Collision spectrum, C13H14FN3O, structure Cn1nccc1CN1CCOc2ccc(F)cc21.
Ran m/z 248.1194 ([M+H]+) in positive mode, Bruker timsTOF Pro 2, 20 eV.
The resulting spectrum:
mass_to_charge: [83.061, 95.061, 96.069, 153.059, 166.067, 248.120]
rel: [5, 84, 54, 11, 39, 100]
